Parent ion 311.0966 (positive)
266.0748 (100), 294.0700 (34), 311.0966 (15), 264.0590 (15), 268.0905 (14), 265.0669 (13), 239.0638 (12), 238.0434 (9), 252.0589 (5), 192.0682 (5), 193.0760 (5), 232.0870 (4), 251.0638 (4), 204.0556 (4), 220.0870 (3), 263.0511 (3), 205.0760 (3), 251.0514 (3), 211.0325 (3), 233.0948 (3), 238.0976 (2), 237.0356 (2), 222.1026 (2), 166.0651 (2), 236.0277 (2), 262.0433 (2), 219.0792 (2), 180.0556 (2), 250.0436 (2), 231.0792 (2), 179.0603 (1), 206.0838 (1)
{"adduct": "[M+H]+", "formula": "C16H14N4OS", "fragments": "294.0700 C16H12N3OS+; 266.0748 C15H12N3S+; 264.0590 C15H10N3S+", "smiles": "N#Cc1c(SCC(N)=O)nc2c(c1-c1cccnc1)CCC2", "instrument": "Orbitrap ID-X, MSn scans merged into one pseudo-MS2", "collision_energy": "stepped or merged NCE 20/30/40/60"}
